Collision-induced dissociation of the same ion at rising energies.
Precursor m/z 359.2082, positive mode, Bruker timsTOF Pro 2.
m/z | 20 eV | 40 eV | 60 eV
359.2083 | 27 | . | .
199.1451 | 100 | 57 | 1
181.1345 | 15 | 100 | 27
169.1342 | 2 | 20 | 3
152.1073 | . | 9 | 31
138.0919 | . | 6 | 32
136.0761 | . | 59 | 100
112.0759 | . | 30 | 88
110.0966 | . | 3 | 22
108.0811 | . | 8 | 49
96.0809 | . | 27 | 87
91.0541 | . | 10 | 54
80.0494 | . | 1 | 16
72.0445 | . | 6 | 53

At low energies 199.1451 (C10H19N2O2+) dominates the spectrum; 136.0761 (C8H10NO+) does so at high energies.
Question: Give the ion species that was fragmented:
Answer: [M+H]+
Question: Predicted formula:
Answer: C19H26N4O3
Question: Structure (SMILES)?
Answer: CN(C)C(=O)CC1(O)CCCN(Cc2nc(Cc3ccccc3)no2)C1
